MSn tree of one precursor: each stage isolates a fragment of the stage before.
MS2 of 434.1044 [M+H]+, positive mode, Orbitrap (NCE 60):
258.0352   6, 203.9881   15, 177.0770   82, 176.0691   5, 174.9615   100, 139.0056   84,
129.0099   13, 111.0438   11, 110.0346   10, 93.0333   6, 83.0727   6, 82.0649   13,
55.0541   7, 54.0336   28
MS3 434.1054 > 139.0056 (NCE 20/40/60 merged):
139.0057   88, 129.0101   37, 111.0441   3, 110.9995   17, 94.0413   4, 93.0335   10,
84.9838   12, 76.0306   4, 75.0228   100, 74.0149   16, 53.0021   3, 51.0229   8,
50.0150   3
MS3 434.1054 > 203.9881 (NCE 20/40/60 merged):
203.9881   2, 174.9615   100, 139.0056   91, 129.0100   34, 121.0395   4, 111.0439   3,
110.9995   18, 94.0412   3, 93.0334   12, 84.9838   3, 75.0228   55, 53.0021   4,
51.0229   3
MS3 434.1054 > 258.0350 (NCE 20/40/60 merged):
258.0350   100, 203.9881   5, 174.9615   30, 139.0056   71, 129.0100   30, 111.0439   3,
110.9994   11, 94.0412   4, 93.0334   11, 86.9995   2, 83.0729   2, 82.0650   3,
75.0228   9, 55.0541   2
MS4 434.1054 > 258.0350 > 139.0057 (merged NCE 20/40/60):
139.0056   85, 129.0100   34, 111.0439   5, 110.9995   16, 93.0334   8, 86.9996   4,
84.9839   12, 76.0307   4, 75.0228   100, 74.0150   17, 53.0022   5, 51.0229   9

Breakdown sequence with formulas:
C19H21ClN5O3S+ -(C12H14N4O)-> C7H7ClNO2S+
C19H21ClN5O3S+ -(C8H8N4O)-> C11H13ClNO2S+
From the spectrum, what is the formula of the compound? C19H20ClN5O3S
Structure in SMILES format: O=S(=O)(c1ccccc1Cl)N1CCC(COc2ccc3nnc(C4CC4)n3n2)C1
